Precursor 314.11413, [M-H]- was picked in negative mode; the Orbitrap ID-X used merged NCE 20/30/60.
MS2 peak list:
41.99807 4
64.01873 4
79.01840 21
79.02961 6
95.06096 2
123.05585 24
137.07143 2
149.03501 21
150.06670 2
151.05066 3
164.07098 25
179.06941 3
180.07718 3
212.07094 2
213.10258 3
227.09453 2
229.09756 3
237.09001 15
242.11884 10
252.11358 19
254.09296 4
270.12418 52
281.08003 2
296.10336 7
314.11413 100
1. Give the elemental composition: C16H17N3O4
2. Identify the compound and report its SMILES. Cc1n[nH]c(=O)c(C(=O)N(C)Cc2ccc(C(=O)O)cc2)c1C
